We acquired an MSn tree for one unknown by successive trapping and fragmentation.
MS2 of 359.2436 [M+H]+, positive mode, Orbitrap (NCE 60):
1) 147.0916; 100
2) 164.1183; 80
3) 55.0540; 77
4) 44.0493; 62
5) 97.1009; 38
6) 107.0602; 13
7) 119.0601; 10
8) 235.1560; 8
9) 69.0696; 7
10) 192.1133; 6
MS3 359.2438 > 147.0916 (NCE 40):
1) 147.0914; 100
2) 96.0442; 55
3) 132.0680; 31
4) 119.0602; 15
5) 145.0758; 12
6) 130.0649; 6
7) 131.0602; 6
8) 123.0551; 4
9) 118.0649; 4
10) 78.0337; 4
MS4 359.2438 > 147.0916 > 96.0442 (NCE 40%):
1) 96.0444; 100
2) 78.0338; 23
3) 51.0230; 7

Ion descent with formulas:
C20H31N4O2+ -(C11H20N2O2)-> C9H11N2+
Formula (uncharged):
C20H30N4O2
Write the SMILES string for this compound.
CC(NC(=O)CC1CCCCC1)C(=O)NC1CCN(c2ccccn2)C1
